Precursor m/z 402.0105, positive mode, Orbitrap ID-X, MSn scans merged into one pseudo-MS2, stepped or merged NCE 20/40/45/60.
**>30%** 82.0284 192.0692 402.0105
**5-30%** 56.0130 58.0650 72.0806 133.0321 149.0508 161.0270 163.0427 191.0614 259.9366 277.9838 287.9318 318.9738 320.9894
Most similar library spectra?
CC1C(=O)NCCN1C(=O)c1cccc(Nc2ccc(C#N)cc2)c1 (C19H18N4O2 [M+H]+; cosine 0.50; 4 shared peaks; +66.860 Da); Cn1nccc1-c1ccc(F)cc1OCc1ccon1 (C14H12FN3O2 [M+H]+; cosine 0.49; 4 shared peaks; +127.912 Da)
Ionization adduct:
[M+H]+
Neutral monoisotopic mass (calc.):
401.0037
Which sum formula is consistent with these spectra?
C14H13FIN3O2
What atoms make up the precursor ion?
C14H14FIN3O2+
SMILES:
c1(NC)cc(=O)n(C2CC2)c(=O)n1-c1ccc(I)cc1F
Which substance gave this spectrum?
3-cyclopropyl-1-(2-fluoro-4-iodophenyl)-6-(methylamino)pyrimidine-2,4(1H,3H)-dione
